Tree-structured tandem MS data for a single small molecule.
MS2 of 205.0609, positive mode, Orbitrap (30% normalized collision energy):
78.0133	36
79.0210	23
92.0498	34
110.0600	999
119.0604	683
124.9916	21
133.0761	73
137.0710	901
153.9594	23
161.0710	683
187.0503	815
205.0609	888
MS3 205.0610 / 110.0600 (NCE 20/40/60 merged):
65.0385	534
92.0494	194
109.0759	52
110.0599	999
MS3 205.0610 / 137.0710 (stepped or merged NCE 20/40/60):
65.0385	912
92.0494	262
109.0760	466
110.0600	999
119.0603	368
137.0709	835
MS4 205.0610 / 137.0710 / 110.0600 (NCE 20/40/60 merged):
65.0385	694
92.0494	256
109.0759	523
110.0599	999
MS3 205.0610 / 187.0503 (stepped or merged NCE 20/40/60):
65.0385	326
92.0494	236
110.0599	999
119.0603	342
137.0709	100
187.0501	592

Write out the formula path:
C10H9N2O3+, minus H2O gives C10H7N2O2+
Which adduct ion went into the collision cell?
[M+H]+
Which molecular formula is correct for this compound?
C10H8N2O3
Predicted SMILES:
Cc1ccc2ncc(C(=O)O)c(=O)n2c1
Identify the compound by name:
7-methyl-4-oxo-4H-pyrido[1,2-a]pyrimidine-3-carboxylic acid
